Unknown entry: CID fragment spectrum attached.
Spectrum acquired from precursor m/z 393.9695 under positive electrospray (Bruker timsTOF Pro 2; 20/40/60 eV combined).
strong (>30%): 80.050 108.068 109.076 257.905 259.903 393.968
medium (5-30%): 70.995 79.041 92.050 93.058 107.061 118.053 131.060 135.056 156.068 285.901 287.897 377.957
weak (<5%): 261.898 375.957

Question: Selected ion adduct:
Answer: [M+H]+
Question: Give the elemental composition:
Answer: C15H12BrN3OS2
Question: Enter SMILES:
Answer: O=C(Cc1csc(-c2cc(Br)cs2)n1)NCc1ccncc1
